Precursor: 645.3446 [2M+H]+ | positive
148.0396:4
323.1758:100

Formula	C20H22N2O2
Fragments	323.1758 C20H23N2O2+, 148.0396 C8H6NO2+
Smiles	CC1(c2ccccc2)CCCN(C(=O)c2ccc(C(N)=O)cc2)C1
Instrument	Bruker timsTOF Pro 2
Collision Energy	40 eV
Ccs	252.7
